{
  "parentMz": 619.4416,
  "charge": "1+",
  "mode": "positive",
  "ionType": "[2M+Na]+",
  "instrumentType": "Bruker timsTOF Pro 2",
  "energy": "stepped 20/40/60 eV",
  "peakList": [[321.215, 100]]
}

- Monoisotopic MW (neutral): 298.2256
- Molecular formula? C16H30N2O3
- Top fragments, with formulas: 321.215 C16H30N2NaO3+
- RDBE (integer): 3
